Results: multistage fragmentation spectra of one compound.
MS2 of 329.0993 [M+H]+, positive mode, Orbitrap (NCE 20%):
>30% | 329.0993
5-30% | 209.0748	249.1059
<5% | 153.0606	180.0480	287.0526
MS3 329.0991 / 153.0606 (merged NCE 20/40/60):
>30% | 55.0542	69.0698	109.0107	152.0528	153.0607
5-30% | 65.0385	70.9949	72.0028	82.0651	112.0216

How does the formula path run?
C14H21N2O3S2+, minus C6H10NO3S gives C8H11NS+
FORMULA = C14H20N2O3S2
SMILES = s1c(CC2CC2)nc(C)c1C(=O)N1CCC(S(C)(=O)=O)C1
